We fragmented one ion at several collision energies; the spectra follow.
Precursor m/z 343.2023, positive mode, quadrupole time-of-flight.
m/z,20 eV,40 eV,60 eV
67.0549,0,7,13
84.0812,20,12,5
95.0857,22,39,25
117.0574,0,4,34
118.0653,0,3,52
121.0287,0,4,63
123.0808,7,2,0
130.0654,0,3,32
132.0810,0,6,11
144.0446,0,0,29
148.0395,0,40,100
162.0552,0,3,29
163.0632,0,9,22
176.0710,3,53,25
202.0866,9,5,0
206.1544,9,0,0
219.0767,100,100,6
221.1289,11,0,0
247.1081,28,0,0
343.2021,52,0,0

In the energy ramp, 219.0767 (C11H11N2O3+) starts as the base peak and 148.0395 (C8H6NO2+) ends as it.
ADDUCT: [M+H]+
FRAGMENTS: 247.1081 C13H15N2O3+; 221.1289 C12H17N2O2+; 219.0767 C11H11N2O3+; 176.0710 C10H10NO2+; 163.0632 C9H9NO2+; 162.0552 C9H8NO2+; 148.0395 C8H6NO2+; 144.0446 C9H6NO+
FORMULA: C20H26N2O3
SMILES: O=C(O)c1cccc(NC2CCN(C(=O)C(C3CC3)C3CC3)CC2)c1
